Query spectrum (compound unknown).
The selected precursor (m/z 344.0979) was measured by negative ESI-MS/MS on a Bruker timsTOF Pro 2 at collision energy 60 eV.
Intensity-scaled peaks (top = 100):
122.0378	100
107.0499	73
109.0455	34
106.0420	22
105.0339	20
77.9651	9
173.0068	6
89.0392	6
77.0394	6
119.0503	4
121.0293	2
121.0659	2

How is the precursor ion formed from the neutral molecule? [M-H]-
Determine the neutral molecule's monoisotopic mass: 345.1046
Precursor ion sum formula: C15H19FNO5S-
Formula: C15H20FNO5S
Groups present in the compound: carboxylic acid, alcohol, sulfonamide, benzene ring, pyrrolidine, aryl fluoride
SMILES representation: Cc1cc(C(=O)O)c(F)c(S(=O)(=O)N2CC(C)C(C)(CO)C2)c1
